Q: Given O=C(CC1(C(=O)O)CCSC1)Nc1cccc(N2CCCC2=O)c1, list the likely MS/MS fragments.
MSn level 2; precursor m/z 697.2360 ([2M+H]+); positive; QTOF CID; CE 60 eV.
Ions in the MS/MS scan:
85.0120:6[C4H5S+] 145.0323:12[C6H9O2S+] 173.0262:3[C7H9O3S+] 177.1031:100[C10H13N2O+] 178.1139:3 203.0818:9[C11H11N2O2+]
